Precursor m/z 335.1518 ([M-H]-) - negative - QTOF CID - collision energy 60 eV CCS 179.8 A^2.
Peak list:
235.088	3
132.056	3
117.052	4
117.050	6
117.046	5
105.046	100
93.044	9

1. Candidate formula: C19H20N4O2
2. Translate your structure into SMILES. COC1CC(c2ncc[nH]2)N(C(=O)c2ccc3nccc(C)c3c2)C1
